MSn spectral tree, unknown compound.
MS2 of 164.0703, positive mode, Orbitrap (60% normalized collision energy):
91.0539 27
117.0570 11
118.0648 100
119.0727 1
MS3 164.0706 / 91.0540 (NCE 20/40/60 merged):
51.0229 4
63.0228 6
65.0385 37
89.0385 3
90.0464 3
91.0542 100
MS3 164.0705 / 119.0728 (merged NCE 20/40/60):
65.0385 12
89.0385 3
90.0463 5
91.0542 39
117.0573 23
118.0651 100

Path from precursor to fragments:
C9H10NO2+, minus C2H3NO2 gives C7H7+
C9H10NO2+, minus CHO2 gives C8H9N+
ADDUCT: [M+H]+
FORMULA: C9H9NO2
SMILES: C1(C(=O)O)Cc2ccncc2C1
